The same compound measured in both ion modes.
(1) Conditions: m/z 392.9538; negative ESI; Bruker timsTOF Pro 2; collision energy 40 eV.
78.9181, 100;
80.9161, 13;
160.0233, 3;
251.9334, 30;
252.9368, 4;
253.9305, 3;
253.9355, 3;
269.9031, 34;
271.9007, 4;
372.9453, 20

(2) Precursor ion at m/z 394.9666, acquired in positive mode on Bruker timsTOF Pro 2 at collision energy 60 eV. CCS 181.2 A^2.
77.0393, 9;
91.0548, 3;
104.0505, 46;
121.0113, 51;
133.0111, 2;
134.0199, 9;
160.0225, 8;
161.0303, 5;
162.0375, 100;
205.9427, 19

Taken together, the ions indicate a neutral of 393.9611 from 392.9538 as [M-H]-, 393.9593 from 394.9666 as [M+H]+.
Formula	C16H9BrF2N2OS
Fragments	from the [M-H]- precursor, 372.9453 C16H7BrFN2OS-, 78.9181 Br-
Name	N-(4-bromo-2,6-difluorophenyl)-2-phenyl-1,3-thiazole-5-carboxamide
Smiles	O=C(Nc1c(F)cc(Br)cc1F)c1cnc(-c2ccccc2)s1
